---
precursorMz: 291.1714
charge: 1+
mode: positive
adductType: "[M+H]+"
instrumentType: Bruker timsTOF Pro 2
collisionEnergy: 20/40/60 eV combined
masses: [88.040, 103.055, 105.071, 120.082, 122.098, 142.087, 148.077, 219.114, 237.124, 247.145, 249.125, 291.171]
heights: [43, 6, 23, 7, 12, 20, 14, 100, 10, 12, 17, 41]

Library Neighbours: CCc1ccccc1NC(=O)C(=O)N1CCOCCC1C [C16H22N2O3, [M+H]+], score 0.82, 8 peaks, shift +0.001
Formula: C16H22N2O3
Groups: amide, benzene ring
Smiles: Cc1cccc(NC(=O)C(=O)N2CCOCCC2C)c1C
